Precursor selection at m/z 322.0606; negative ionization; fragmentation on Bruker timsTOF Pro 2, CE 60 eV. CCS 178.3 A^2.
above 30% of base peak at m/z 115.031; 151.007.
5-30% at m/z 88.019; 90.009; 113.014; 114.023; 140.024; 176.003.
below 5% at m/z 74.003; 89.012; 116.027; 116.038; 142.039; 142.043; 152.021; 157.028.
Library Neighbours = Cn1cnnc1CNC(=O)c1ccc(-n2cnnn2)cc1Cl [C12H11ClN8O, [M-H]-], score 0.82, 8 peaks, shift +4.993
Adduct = [M-H]-
Candidate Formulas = C14H14ClN3O4 (+1.8 ppm), C15H10ClN7 (-2.3 ppm), C8H18FNO9S (-2.3 ppm), C18H8F3N3 (+2.6 ppm), C8H20F2N3O2PS2 (-7.4 ppm); 77 CHNOPSFCl formulas within 10 ppm
Formula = C14H14ClN3O4
Smiles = CC1CN(C(=O)c2cnn3cccc(Cl)c23)CC(C(=O)O)O1
